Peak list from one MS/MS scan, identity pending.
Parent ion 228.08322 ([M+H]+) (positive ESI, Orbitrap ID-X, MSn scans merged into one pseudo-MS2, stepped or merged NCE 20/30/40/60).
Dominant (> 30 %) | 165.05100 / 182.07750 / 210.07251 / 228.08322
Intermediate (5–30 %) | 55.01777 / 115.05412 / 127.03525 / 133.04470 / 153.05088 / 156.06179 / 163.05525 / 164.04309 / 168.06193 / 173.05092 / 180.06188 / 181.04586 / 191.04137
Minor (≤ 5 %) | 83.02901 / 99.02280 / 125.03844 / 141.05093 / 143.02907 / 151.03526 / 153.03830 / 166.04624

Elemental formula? C11H11F2NO2
Name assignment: (3S,4R)-4-(2,4-DIFLUOROPHENYL)PYRROLIDINE-3-CARBOXYLIC ACID
Putative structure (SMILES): O=C(O)C1CNCC1c1ccc(F)cc1F
